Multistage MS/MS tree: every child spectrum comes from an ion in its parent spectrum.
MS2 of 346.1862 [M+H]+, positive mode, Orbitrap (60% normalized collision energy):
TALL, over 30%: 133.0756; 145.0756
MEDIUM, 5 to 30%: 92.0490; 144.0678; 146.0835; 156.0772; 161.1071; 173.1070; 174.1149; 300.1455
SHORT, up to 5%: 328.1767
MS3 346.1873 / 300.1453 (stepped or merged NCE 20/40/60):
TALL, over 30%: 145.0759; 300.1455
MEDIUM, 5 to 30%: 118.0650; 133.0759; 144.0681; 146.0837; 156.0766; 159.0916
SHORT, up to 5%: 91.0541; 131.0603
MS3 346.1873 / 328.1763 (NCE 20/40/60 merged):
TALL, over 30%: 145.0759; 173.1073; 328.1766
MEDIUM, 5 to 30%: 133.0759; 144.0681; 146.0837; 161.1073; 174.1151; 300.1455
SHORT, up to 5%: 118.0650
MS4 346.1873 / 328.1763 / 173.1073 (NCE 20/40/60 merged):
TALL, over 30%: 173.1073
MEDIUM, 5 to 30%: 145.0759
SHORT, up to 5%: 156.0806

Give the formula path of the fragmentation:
C17H24N5O3+, minus C2H6O gives C15H18N5O2+
C17H24N5O3+, minus H2O gives C17H22N5O2+, minus C6H9N3O2 gives C11H13N2+
Q: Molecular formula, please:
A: C17H23N5O3
Q: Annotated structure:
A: COc1cc(OC)nc(NCc2ccnc(N3CCCC(O)C3)c2)n1
